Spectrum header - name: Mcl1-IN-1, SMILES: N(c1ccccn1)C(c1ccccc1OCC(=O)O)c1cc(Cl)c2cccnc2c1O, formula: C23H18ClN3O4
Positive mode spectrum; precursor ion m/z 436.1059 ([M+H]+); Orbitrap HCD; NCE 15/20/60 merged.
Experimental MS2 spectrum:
strong (>30%): 266.0371 267.0450 342.0527
medium (5-30%): 95.0601 192.0214 208.0164 218.0009 248.0710
weak (<5%): 107.0492 236.0110 268.0526
